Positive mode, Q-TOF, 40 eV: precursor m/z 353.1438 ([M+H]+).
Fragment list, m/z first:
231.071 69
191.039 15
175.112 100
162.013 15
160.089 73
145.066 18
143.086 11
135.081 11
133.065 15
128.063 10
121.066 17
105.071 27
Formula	C19H20N4OS
Smiles	COc1ccc(C2CCCN2c2nnc(-c3ccccn3)s2)cc1C
